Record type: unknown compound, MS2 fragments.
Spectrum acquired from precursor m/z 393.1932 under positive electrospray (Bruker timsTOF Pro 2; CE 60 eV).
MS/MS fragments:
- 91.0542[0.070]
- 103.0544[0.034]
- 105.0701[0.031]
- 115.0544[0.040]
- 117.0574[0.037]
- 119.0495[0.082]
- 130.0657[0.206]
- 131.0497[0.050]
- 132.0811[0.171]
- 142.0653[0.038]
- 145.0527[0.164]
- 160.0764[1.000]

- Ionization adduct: [M+H]+
- Neutral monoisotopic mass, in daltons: 392.1848
- What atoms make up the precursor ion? C22H25N4O3+
- Assign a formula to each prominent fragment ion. 160.0764 C10H10NO+; 132.0811 C9H10N+; 130.0657 C9H8N+
- Fragment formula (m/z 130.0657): C9H8N+
- The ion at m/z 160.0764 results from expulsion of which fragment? C12H15N3O2
- Diagnostic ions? 91.0542 = benzyl/tropylium
- Molecular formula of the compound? C22H24N4O3
- How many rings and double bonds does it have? 13
- Substructures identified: amide, lactam, tertiary amine, benzene ring
- Elucidated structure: NC(=O)CN1CCc2ccc(NC(=O)CN3CCc4ccccc4C3=O)cc2C1
